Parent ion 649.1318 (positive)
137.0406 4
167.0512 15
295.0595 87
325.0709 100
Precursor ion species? [2M+H]+. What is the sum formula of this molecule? C16H14F2O3S. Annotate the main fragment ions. 295.0595 C15H13F2O2S+. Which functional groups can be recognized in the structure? benzene ring, aryl fluoride. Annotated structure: O=S(Cc1cccc(F)c1)Cc1cc(F)cc2c1OCOC2. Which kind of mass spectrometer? Bruker timsTOF Pro 2. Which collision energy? 20 eV. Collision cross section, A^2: 234.6.
